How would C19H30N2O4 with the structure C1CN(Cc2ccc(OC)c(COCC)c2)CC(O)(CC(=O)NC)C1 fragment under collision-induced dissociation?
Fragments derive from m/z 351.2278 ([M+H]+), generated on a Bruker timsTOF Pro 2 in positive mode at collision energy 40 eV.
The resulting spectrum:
m/z | Rel. Int. | label
179.107 | 19 | C11H15O2+
135.081 | 100 | C9H11O+
105.070 | 26 | C8H9+
103.055 | 3 | C8H7+
91.055 | 2 | C7H7+
79.055 | 5 | C6H7+
